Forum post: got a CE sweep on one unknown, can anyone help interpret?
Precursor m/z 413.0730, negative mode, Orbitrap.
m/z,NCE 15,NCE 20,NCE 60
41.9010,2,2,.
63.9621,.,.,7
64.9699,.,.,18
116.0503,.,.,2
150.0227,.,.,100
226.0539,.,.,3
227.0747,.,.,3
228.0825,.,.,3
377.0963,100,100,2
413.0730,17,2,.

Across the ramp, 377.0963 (C18H18FN2O4S-) is the base peak at the low end and 150.0227 (C4H8NO3S-) at the high end.
ADDUCT: [M+Cl]-
FRAGMENTS: 377.0963 C18H18FN2O4S-; 150.0227 C4H8NO3S-; 64.9699 HO2S-
FORMULA: C18H19FN2O4S
SMILES: Cc1cc(NC(=O)c2cccc(S(=O)(=O)NC3CCOC3)c2)ccc1F
